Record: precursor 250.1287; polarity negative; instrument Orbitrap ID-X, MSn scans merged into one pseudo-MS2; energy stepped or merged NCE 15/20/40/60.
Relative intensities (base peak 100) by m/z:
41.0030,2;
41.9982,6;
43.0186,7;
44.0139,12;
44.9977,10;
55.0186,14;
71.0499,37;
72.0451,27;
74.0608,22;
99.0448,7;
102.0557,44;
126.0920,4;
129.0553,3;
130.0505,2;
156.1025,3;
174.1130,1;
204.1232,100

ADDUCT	[M+HCOO]-
CANDIDATE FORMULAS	C10H20FNS (+2.2 ppm), C9H19NO4 (-4.4 ppm)
FORMULA	C9H19NO4
SMILES	C(O)C(C)(C)C(O)C(=O)NCCCO
